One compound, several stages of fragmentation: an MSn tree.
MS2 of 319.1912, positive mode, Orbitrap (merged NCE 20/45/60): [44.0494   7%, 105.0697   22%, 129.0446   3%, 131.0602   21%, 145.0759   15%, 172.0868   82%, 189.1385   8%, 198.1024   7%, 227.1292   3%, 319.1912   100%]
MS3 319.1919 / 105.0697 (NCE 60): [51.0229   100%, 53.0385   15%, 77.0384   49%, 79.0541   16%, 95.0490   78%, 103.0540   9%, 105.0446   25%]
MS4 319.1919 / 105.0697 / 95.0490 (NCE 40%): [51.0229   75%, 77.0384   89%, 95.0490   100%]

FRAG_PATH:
C20H23N4+, minus C12H14N4 gives C8H9+
Q: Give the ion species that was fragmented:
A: [M+H]+
Q: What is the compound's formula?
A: C20H22N4
Q: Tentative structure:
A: c12ccccc1ncnc2N1CCN(CCc2ccccc2)CC1
Q: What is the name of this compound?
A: 4-[4-(2-phenylethyl)piperazin-1-yl]quinazoline
